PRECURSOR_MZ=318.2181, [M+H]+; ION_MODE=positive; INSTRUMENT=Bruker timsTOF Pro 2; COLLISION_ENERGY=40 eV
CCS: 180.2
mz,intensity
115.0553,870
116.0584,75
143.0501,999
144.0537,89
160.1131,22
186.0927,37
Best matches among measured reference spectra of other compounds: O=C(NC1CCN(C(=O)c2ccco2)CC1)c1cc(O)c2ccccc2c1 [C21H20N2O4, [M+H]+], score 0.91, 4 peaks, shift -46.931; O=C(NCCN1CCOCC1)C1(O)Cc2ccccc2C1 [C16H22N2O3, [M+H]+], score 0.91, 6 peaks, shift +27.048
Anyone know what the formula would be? C18H27N3O2
Major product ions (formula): 186.0927 C12H12NO+, 143.0501 C10H7O+, 115.0553 C9H7+
What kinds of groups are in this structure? amide, tertiary amine, benzene ring
Write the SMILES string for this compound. CCCNC(=O)C(C)NC(=O)C1(N(C)C)CCc2ccccc21
